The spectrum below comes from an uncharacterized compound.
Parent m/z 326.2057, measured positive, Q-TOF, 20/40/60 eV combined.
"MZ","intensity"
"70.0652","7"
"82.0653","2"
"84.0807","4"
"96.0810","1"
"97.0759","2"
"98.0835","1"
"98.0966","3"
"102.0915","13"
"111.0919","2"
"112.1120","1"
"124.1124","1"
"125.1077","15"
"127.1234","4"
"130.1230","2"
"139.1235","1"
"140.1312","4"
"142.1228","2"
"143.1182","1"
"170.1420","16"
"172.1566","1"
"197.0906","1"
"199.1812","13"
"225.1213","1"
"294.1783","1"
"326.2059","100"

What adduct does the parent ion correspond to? [M+H]+
Neutral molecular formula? C14H26F3N3O2
Identify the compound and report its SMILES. CCC1CN(C(C)C(=O)NCC(F)(F)F)CCN1CCOC
